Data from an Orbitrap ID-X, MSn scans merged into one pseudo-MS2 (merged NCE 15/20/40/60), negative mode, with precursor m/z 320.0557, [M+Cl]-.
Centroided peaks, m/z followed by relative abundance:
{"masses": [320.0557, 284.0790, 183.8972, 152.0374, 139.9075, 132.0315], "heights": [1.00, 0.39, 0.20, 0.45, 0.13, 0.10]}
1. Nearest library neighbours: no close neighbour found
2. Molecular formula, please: C10H12FN5O4
3. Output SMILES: Nc1nc(F)nc2c1ncn2C1OC(CO)C(O)C1O
4. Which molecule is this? Fludarabine
